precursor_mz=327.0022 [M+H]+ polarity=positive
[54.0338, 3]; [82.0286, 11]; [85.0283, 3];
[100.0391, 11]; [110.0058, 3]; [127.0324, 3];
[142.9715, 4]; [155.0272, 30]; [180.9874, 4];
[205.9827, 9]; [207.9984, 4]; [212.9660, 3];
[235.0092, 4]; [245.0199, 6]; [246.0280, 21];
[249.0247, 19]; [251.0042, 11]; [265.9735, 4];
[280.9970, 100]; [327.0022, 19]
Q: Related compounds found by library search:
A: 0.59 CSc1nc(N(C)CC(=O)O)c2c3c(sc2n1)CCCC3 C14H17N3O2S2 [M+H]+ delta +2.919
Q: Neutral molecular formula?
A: C13H11ClN2O2S2
Q: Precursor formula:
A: C13H12ClN2O2S2+
Q: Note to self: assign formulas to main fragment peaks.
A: 280.9970 C12H10ClN2S2+, 251.0042 C11H8ClN2OS+, 246.0280 C12H10N2S2+, 205.9827 C10H5ClNS+, 155.0272 C6H7N2OS+
Q: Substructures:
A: carboxylic acid; thioether; benzene ring; pyrimidine; aryl chloride
Q: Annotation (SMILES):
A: CSc1ncc(CC(=O)O)c(Sc2ccc(Cl)cc2)n1
Q: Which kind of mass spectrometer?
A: Orbitrap ID-X
Q: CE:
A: 45% (normalized)
